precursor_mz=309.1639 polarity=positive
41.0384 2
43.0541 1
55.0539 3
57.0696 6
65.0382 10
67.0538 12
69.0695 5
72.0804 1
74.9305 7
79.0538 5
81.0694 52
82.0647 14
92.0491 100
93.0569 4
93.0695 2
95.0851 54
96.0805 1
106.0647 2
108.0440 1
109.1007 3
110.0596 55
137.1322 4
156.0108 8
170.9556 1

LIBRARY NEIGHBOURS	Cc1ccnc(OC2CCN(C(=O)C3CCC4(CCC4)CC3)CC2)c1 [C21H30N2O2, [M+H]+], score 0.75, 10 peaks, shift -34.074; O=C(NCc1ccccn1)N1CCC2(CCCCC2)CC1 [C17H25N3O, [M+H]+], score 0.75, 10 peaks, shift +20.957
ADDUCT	[M+H]+
CANDIDATE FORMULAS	C13H25FN2O3S (-1.2 ppm), C16H24N2O2S (+2.5 ppm), C14H29O3PS (-2.9 ppm), C13H23ClF2N4 (-4.2 ppm); 14 CHNOPSFCl formulas within 5 ppm
FORMULA	C16H24N2O2S
PRECURSOR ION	C16H25N2O2S+
DIAGNOSTIC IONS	57.0696 = butyl cation
SMILES	CC1(C)CC2CC(C)(CN2S(=O)(=O)c2cccc(N)c2)C1
INSTRUMENT	Orbitrap ID-X
COLLISION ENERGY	60% (normalized)
